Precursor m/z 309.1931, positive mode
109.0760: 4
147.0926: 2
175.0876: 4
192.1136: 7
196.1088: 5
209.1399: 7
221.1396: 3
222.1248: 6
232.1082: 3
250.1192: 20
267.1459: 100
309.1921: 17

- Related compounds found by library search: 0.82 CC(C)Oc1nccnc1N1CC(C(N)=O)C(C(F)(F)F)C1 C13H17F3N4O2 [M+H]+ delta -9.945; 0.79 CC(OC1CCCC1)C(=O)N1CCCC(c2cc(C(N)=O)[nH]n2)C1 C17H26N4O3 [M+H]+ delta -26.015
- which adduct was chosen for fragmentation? [M+H]+
- Which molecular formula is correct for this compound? C15H24N4O3
- Molecular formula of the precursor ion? C15H25N4O3+
- What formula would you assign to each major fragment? 267.1459 C12H19N4O3+; 250.1192 C12H16N3O3+; 222.1248 C11H16N3O2+; 209.1399 C10H17N4O+; 196.1088 C9H14N3O2+; 192.1136 C10H14N3O+; 175.0876 C10H11N2O+; 109.0760 C6H9N2+
- Losses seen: C3H6 (propene) to 267.1459
- SMILES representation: Cc1c(C2CN(C(=O)COC(C)C)CC2C(N)=O)cnn1C
- Identify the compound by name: (3R,4S)-4-(1,5-dimethyl-1H-pyrazol-4-yl)-1-[2-(propan-2-yloxy)acetyl]pyrrolidine-3-carboxamide
- Instrument: Bruker timsTOF Pro 2
- Energy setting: 20 eV
- Collision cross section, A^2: 177.3
